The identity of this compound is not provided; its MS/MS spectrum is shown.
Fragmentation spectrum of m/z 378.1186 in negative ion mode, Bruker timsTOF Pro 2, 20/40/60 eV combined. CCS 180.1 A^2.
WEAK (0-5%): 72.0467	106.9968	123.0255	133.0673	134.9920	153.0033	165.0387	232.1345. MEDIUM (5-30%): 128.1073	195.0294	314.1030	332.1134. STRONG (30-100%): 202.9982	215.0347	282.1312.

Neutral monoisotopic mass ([M+HCOO]-): 378.1186 - 44.9982 = 333.1204 Da
Filtering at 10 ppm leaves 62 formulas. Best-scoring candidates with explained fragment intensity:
C15H21F2NO3S -1.9 ppm, 100%
C13H15F4N5O -2.6 ppm, 100%
C15H19ClF3N3 -4.7 ppm, 100%
C13H15N7O4 +5.5 ppm, 100%
C10H16F5N5O2 -6.1 ppm, 100%
Fragment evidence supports C15H21F2NO3S and C13H15N7O4 equally; accepted formula C15H21F2NO3S at -1.9 ppm with RDBE 5.
Explained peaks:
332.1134 C15H20F2NO3S-, loss of formic acid from the adduct (CH2O2)
314.1030 C15H18F2NO2S-, loss of CH4O3
215.0347 C10H9F2OS-, loss of C6H13NO4
202.9982 C8H5F2O2S-, loss of C8H17NO3
128.1073 C7H14NO-, loss of C9H8F2O4S
Possible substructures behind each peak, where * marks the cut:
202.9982 *S(=O)Cc1cccc(OC(F)F)c1
128.1073 *C(C)C(=O)NC(C)(C)C
Result: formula C15H21F2NO3S, SMILES CC(C(=O)NC(C)(C)C)S(=O)Cc1cccc(OC(F)F)c1
